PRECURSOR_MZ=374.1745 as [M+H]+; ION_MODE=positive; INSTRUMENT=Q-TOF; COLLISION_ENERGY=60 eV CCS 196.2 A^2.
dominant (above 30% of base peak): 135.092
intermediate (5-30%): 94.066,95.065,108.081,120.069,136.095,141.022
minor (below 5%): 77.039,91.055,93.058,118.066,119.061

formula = C19H24ClN5O
smiles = Cn1cc2c(n1)CCCC2NC(=O)C1CCN(c2ccc(Cl)cn2)CC1
